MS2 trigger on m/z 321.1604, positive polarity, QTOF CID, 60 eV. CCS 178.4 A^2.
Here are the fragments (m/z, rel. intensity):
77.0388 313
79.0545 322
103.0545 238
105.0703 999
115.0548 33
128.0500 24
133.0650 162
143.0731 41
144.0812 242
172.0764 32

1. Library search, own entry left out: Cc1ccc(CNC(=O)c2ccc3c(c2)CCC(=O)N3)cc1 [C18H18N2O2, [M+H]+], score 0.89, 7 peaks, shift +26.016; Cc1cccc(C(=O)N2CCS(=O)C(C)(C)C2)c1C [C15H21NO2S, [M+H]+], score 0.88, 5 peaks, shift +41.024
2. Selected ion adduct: [M+H]+
3. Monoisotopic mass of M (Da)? 320.1525
4. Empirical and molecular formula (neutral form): C20H20N2O2
5. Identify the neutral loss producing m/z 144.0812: C10H11NO2
6. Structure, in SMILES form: Cc1cccc(C(=O)NCc2cc3ccccc3n(C)c2=O)c1C
7. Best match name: 2,3-dimethyl-N-[(1-methyl-2-oxo-1,2-dihydroquinolin-3-yl)methyl]benzamide
